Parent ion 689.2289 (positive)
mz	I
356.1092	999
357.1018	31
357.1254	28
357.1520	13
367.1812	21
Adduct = [2M+Na]+
Formula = C15H18F3NO4
Rdbe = 6
Instrument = Bruker timsTOF Pro 2
Collision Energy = 40 eV
Ccs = 238.6
